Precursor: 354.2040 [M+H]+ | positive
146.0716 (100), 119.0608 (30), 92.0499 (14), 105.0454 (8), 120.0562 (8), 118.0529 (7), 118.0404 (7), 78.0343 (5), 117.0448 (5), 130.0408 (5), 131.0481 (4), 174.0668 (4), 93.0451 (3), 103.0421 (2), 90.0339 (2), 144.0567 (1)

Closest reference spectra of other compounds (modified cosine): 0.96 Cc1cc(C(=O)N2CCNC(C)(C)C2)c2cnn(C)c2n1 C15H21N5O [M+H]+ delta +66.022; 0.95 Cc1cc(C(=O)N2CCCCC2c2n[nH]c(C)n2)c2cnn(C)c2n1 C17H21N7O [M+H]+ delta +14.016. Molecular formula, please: C18H23N7O. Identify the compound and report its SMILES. CCc1nc(C2CCN(C(=O)c3cc(C)nc4c3cnn4C)CC2)n[nH]1. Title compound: 1-{1,6-dimethyl-1H-pyrazolo[3,4-b]pyridine-4-carbonyl}-4-(5-ethyl-1H-1,2,4-triazol-3-yl)piperidine. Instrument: Bruker timsTOF Pro 2. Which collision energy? 60 eV. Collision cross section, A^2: 188.7.
